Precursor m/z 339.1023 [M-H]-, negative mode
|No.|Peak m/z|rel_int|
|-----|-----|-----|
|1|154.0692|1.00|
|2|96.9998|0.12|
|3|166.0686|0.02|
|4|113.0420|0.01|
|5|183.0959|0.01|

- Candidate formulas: C15H26ClFOS2 (-0.5 ppm), C13H22F2N2O2S2 (+1.5 ppm), C20H17FO4 (-4.4 ppm); 85 CHNOPSFCl formulas within 10 ppm
- Which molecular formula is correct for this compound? C13H22F2N2O2S2
- Which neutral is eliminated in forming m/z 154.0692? C5H9F2NO2S
- Propose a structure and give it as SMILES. CC(F)(F)CCS(=O)(=O)NCCc1nc(C(C)(C)C)cs1
- Which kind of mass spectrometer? Bruker timsTOF Pro 2
- Collision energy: 40 eV
- Collision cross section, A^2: 184.1
